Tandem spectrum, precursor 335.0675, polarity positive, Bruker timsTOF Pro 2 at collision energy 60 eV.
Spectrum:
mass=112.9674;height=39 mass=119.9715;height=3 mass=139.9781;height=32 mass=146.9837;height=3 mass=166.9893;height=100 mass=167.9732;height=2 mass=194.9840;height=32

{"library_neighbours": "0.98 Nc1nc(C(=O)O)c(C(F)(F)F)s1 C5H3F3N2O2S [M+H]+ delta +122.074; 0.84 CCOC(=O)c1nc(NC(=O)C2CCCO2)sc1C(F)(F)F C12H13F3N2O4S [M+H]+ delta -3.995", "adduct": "[M+H]+", "formula": "C13H13F3N2O3S", "smiles": "C#CCCCC(=O)Nc1nc(C(=O)OCC)c(C(F)(F)F)s1"}
